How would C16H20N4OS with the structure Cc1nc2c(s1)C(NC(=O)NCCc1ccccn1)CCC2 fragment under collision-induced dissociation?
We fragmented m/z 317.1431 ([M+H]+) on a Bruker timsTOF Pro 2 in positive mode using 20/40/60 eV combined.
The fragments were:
152.0536 100 C8H10NS+
111.0267 32 C6H7S+
106.0655 24 C7H8N+
149.0715 21 C8H9N2O+
123.0921 15 C7H11N2+
166.0981 12 C8H12N3O+
77.0387 9 C6H5+
169.0804 6 C8H13N2S+
Collision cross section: 177.5
